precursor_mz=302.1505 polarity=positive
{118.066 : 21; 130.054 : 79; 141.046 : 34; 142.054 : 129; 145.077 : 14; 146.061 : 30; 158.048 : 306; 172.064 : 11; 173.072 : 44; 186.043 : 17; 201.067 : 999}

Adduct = [M+H]+
Formula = C16H19N3O3
Fragments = 201.067 C11H9N2O2+; 173.072 C10H9N2O+; 158.048 C9H6N2O+; 142.054 C9H6N2+; 141.046 C9H5N2+; 130.054 C8H6N2+
Smiles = COc1ccc(-n2ccc(C(=O)N3CCOCC3C)n2)cc1
Instrument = Bruker timsTOF Pro 2
Collision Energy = 40 eV
Ccs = 172.8
